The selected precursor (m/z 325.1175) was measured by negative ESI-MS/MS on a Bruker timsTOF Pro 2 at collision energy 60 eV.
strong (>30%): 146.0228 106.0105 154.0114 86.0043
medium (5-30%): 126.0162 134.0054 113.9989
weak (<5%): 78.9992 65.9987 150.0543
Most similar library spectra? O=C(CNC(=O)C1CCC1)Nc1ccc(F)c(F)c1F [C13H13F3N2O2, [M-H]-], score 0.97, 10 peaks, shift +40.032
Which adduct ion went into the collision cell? [M-H]-
State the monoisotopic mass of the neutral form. 326.1242
Formula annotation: C16H17F3N2O2
Determine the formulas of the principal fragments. 154.0114 C7H2F2NO-, 146.0228 C6H3F3N-, 126.0162 C6H2F2N-
Functional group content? amide, benzene ring, aryl fluoride
Report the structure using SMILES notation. C=CCC1(C(=O)NCC(=O)Nc2ccc(F)c(F)c2F)CCC1
Q: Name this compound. 2-{[1-(prop-2-en-1-yl)cyclobutyl]formamido}-N-(2,3,4-trifluorophenyl)acetamide
